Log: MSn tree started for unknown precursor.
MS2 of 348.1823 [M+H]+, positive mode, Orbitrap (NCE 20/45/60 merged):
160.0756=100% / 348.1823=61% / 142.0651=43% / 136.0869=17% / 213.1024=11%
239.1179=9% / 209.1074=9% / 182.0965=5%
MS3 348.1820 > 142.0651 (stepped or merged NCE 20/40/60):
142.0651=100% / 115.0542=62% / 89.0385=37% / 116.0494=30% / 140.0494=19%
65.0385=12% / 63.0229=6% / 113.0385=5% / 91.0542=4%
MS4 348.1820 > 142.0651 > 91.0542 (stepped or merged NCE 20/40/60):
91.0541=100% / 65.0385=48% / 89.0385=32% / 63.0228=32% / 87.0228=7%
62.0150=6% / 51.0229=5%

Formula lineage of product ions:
C20H22N5O+ -(C10H14N4O)-> C10H8N+ -(C3HN)-> C7H7+
Formula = C20H21N5O
Smiles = Cc1ccc2nc(C(=O)N3CCN(c4ccnc(C)n4)CC3)ccc2c1
